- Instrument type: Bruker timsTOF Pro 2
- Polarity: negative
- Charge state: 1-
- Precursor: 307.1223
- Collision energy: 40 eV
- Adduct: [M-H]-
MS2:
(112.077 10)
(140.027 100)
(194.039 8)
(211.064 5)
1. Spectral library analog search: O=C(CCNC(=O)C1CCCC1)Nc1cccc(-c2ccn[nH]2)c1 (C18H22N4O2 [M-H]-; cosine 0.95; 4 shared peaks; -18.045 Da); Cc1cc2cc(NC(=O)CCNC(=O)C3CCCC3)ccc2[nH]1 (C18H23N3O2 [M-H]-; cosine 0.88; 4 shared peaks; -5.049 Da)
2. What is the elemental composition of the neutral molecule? C16H21ClN2O2
3. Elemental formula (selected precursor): C16H20ClN2O2-
4. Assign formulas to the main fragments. 194.039 C10H9ClNO-; 140.027 C7H7ClN-; 112.077 C6H10NO-
5. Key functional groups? amide; benzene ring; aryl chloride
6. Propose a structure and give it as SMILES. Cc1ccc(NC(=O)CCNC(=O)C2CCCC2)cc1Cl
